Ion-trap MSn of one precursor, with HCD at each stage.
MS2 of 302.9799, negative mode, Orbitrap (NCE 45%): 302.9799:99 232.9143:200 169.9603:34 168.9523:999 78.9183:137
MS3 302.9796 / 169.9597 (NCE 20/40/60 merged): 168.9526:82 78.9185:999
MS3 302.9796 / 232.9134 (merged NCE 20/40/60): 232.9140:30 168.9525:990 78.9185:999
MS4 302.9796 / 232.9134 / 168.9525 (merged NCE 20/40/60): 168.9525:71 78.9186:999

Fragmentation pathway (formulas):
C10H12BrN2O2S-, minus C4H8N gives C6H4BrNO2S-, minus O2S gives C6H4BrN-
ADDUCT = [M-H]-
FORMULA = C10H13BrN2O2S
CLASS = Benzene and substituted derivatives / Sulfanilides
SMILES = C1CCCN1S(=O)(=O)Nc1ccc(Br)cc1
